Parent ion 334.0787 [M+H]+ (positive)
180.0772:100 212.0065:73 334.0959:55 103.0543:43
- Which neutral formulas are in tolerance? C12H17FN3O3PS (+0.6 ppm), C9H16FNO11 (+2.1 ppm), C13H19NO5S2 (+2.9 ppm), C11H16FN5O2S2 (-4.6 ppm); 80 CHNOPSFCl formulas within 10 ppm
- Molecular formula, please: C13H19NO5S2
- Elemental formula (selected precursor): C13H20NO5S2+
- Can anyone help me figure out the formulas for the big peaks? 212.0065 C5H10NO4S2+, 103.0543 C8H7+
- Known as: 4-(2-methoxy-5-methylbenzenesulfonyl)-1lambda6,4-thiazepane-1,1-dione
- SMILES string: COc1ccc(C)cc1S(=O)(=O)N1CCCS(=O)(=O)CC1
- Instrument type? Bruker timsTOF Pro 2
- Which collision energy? 20 eV
- Collision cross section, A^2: 179.2
